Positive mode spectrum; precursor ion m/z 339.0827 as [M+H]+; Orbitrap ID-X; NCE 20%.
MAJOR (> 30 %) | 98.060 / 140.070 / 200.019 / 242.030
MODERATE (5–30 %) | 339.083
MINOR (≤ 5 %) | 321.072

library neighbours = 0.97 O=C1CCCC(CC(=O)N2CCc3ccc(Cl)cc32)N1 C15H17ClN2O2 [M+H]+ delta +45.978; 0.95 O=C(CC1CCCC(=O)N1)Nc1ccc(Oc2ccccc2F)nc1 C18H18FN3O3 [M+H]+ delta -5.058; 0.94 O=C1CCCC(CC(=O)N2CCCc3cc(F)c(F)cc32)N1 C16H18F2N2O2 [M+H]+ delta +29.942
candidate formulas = C12H14ClF3N4O2 (-0.9 ppm), C7H15Cl2F3N8 (+1.6 ppm), C12H16F2N2O5S (+1.8 ppm), C9H21Cl2FN4O2S (+2.3 ppm), C9H15ClF4N4O3 (-4.3 ppm); 53 CHNOPSFCl formulas within 5 ppm
formula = C12H14ClF3N4O2
smiles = O=C(CC1CCCC(=O)N1)Nc1nn(CC(F)(F)F)cc1Cl
